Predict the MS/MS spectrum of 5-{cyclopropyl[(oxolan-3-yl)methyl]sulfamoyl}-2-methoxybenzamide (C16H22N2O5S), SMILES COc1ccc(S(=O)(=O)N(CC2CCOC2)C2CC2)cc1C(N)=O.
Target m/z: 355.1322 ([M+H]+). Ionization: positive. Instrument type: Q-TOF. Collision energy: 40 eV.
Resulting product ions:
# s (above 30% of base peak)
150.0555 [C8H8NO2+]
# m (5-30%)
70.0654 [C4H8N+], 83.0494 [C5H7O+], 95.0494 [C6H7O+], 112.0761 [C6H10NO+], 122.0603 [C7H8NO+], 134.0363 [C8H6O2+], 135.0445 [C8H7O2+], 151.0394, 166.0507, 199.0067 [C8H7O4S+], 214.0170 [C8H8NO4S+]
Ion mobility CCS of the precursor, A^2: 176.1
